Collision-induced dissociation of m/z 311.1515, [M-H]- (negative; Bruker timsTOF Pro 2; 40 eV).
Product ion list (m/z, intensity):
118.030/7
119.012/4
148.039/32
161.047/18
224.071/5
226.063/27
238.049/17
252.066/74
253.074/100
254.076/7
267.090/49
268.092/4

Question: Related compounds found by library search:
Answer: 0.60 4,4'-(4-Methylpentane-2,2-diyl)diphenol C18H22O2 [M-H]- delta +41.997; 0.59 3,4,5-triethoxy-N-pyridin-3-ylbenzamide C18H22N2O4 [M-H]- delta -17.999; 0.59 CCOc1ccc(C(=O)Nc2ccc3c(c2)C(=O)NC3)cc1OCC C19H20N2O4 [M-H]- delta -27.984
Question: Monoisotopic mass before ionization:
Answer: 312.1586
Question: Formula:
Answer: C17H20N4O2
Question: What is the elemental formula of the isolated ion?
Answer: C17H19N4O2-
Question: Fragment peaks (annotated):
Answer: 267.090 C14H11N4O2-; 253.074 C13H9N4O2-; 252.066 C13H8N4O2-
Question: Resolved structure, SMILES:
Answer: n1oc2ncnc(NC(c3ccc(OC)cc3)C(C)C)c2c1C
